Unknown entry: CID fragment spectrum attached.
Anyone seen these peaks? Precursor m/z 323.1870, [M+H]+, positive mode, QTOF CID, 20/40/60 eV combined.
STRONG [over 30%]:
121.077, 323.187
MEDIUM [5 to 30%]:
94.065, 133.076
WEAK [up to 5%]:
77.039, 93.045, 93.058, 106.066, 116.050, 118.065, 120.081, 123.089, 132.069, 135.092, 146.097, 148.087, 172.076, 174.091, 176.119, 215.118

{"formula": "C19H22N4O", "name": "3-(4-amino-5,6,7,8-tetrahydro-1,6-naphthyridin-6-yl)-1-(4-methylphenyl)pyrrolidin-2-one", "smiles": "Cc1ccc(N2CCC(N3CCc4nccc(N)c4C3)C2=O)cc1"}
